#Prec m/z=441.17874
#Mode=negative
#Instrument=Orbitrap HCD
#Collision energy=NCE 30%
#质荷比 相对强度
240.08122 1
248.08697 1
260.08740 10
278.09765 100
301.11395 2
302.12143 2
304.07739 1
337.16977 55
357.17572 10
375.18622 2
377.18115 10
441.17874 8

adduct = [M-H]-
neutral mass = 442.1868
formula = C25H25F3N2O2
precursor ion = C25H24F3N2O2-
rdbe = 13
smiles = CC1Cc2c([nH]c3ccccc23)C(c2c(F)cc(C=CC(=O)O)cc2F)N1CC(C)(C)F
